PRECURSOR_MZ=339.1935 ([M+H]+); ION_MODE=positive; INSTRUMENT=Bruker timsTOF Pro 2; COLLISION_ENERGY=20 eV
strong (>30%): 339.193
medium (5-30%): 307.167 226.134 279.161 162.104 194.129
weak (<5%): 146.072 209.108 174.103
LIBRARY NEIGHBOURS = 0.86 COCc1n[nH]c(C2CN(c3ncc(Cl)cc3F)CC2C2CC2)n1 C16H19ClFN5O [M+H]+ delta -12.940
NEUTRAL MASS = 338.1855
FORMULA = C18H22N6O
SMILES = COCc1n[nH]c(C2CN(c3nc(C)ccc3C#N)CC2C2CC2)n1
